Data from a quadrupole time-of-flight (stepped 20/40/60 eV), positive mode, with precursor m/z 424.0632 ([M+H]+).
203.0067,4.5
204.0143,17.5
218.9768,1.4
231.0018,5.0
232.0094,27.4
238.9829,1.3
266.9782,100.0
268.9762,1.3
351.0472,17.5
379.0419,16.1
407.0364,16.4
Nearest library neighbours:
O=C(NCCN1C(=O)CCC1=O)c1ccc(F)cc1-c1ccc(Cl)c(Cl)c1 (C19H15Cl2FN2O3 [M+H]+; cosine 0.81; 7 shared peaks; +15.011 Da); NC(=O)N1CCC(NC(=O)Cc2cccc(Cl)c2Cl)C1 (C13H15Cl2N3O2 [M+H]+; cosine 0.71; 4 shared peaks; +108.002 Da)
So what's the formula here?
C19H16Cl2FN3O3
SMILES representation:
NC(=O)CN1CCN(C(=O)c2ccc(F)cc2-c2ccc(Cl)c(Cl)c2)CC1=O
